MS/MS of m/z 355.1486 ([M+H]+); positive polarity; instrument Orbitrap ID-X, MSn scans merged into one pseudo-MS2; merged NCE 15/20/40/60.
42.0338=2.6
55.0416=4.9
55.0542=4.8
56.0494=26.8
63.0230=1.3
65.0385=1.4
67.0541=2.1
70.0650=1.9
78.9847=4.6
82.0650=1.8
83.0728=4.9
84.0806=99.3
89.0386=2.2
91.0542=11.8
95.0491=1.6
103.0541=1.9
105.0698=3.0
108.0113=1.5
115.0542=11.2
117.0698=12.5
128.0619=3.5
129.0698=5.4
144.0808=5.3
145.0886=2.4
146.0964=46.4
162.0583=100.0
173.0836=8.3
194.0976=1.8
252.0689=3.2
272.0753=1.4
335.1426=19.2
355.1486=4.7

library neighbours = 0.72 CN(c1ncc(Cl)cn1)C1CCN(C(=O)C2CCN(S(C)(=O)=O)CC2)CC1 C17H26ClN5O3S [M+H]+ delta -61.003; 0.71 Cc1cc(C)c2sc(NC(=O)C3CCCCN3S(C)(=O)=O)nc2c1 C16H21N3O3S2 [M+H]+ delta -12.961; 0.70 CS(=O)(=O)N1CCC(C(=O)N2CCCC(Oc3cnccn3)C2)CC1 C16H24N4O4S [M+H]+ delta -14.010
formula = C17H23FN2O3S
smiles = CS(=O)(=O)N1CCCCC1C(=O)N1CCC(F)(c2ccccc2)C1
name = 2-(3-fluoro-3-phenylpyrrolidine-1-carbonyl)-1-methanesulfonylpiperidine
